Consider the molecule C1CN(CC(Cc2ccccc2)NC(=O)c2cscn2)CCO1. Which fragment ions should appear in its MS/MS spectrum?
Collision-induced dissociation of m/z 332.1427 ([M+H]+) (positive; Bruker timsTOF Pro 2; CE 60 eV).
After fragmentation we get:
strong (>30%): 91.055 [C7H7+] 111.986 [C4H2NOS+] 115.055 [C9H7+] 117.070 [C9H9+]
medium (5-30%): 83.991 [C3H2NS+] 100.076 [C5H10NO+] 105.070 [C8H9+] 111.002 [C4H3N2S+]
weak (<5%): 65.039 [C5H5+]
CCS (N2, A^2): 178.7
